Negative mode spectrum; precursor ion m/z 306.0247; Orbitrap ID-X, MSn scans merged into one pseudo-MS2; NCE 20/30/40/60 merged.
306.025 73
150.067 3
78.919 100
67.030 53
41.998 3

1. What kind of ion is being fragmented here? [M-H]-
2. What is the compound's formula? C13H14BrN3O
3. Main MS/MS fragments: 150.067 C7H8N3O-; 78.919 Br-; 67.030 C3H3N2-
4. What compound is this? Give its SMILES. O=C(NCCCn1ccnc1)c1cccc(Br)c1
